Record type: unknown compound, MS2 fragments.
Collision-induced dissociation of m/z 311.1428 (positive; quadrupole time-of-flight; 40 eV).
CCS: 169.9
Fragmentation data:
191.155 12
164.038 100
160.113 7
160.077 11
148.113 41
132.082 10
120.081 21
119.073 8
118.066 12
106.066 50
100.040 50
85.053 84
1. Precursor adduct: [M+H]+
2. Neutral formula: C15H22N2O3S
3. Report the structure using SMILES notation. CCC1CN(c2ccccc2)CCN1C(=O)CS(C)(=O)=O
